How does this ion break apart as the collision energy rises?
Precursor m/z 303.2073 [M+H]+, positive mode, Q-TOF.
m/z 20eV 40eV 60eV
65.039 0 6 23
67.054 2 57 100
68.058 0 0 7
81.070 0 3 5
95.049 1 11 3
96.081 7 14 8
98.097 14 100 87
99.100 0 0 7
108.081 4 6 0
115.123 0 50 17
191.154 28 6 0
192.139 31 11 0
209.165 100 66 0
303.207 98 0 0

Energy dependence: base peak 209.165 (C12H21N2O+) at low CE -> 67.054 (C5H7+) at high CE.
What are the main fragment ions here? 209.165 C12H21N2O+, 192.139 C12H18NO+, 191.154 C12H19N2+, 115.123 C6H15N2+, 98.097 C6H12N+, 96.081 C6H10N+, 95.049 C6H7O+, 67.054 C5H7+. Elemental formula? C18H26N2O2. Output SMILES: C1C(CNC(=O)C2CC=CC2)CCCN1C(=O)C1CC=CC1. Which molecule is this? N-{[(3S)-1-(cyclopent-3-ene-1-carbonyl)piperidin-3-yl]methyl}cyclopent-3-ene-1-carboxamide.
